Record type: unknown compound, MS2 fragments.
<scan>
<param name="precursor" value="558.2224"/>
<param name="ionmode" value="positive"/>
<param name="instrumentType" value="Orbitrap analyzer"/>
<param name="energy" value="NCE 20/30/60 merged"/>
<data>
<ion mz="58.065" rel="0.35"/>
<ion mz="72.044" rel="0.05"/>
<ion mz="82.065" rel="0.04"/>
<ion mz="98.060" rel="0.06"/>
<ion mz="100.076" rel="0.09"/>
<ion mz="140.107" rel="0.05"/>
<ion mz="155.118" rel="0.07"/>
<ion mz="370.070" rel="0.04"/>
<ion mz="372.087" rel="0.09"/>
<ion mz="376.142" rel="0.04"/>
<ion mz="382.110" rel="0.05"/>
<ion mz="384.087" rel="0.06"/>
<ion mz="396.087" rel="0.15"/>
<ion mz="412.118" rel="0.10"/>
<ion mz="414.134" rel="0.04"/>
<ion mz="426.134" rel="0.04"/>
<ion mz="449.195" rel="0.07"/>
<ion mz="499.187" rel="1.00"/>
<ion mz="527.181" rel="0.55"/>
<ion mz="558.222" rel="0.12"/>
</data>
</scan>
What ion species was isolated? [M+H]+. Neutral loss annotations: CH5N (methylamine) to 527.181. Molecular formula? C26H32ClN7O5. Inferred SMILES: CNC(=O)COc1cc2cc(Nc3nc(N4CCC(C(=O)N(C)C)CC4)ncc3Cl)cc(OC)c2n(C)c1=O.
